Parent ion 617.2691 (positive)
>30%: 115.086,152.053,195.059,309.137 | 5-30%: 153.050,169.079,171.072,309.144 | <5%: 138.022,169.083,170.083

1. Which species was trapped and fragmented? [2M+H]+
2. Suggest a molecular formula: C14H20N4O2S
3. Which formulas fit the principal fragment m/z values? 309.137 C14H21N4O2S+; 195.059 C9H11N2OS+; 152.053 C8H10NS+; 115.086 C5H11N2O+
4. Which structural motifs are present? lactam; urea; thiazole
5. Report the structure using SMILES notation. Cc1csc(C(NC(=O)NC2CCN(C)C2=O)C2CC2)n1
6. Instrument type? Bruker timsTOF Pro 2
7. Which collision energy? 40 eV
